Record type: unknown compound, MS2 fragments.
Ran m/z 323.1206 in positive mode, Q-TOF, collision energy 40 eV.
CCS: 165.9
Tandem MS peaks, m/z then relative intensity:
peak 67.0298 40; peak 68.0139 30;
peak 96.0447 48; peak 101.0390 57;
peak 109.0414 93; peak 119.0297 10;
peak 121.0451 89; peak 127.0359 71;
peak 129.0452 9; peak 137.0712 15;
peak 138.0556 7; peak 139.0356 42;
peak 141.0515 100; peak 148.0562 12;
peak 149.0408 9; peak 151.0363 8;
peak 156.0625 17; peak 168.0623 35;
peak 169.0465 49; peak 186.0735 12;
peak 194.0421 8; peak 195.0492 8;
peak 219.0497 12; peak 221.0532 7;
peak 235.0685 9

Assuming [M+H]+, subtracting the adduct gives 323.1206 - 1.0073 = 322.1133 Da for the neutral.
The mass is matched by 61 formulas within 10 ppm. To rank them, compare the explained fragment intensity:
C16H16F2N2O3 +1.3 ppm, 100%
C10H17F2N6O2P +4.5 ppm, 98%
C9H13F3N8O2 +6.1 ppm, 96%
C9H16F2N8OS -0.8 ppm, 93%
C11H17ClF2N6O +4.0 ppm, 85%
Rather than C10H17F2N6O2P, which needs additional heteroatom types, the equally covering C16H16F2N2O3 is selected (+1.3 ppm, RDBE 9).
Product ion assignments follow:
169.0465 C9H7F2O+, loss of C7H10N2O2
141.0515 C8H7F2+, loss of C8H10N2O3
127.0359 C7H5F2+, loss of C9H12N2O3
121.0451 C8H6F+, loss of C8H11FN2O3
96.0447 C5H6NO+, loss of C11H11F2NO2
Substructures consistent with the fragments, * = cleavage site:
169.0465 *C1(c2c(F)cccc2F)COC1
Structure: CCc1noc(C)c1C(=O)NC1(c2c(F)cccc2F)COC1 (C16H16F2N2O3).
